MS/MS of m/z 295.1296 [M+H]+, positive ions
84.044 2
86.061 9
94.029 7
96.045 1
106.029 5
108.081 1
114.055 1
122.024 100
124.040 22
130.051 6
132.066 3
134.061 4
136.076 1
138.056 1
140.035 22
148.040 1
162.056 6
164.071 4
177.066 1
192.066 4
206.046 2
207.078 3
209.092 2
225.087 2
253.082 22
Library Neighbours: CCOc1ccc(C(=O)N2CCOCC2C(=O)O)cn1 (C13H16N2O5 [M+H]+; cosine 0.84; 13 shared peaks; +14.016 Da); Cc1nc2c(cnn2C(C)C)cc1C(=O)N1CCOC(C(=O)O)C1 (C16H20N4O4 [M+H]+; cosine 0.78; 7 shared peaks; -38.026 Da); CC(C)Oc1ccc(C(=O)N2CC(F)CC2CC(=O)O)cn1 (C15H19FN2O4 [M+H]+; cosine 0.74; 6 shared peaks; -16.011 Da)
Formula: C14H18N2O5
Fragments: 253.082 C11H13N2O5+, 162.056 C9H8NO2+, 140.035 C6H6NO3+, 130.051 C5H8NO3+, 124.040 C6H6NO2+, 122.024 C6H4NO2+, 94.029 C5H4NO+, 86.061 C4H8NO+
Smiles: CC(C)Oc1ccc(C(=O)N2CCOCC2C(=O)O)cn1
Name: 4-[6-(propan-2-yloxy)pyridine-3-carbonyl]morpholine-3-carboxylic acid
Instrument: Bruker timsTOF Pro 2
Collision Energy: 40 eV
Ccs: 172.3
